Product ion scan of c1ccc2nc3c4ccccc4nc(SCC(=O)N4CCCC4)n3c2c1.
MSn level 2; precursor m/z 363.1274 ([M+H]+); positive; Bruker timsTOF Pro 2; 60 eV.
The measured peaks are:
Mass | Rel. Int.
70.066 | 0.118
84.081 | 1.000
92.049 | 0.087
102.037 | 0.061
116.053 | 0.140
146.007 | 0.077
219.078 | 0.042
220.087 | 0.438
236.083 | 0.074
250.044 | 0.203
251.049 | 0.151
263.053 | 0.140
264.059 | 0.499
CCS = 184.9
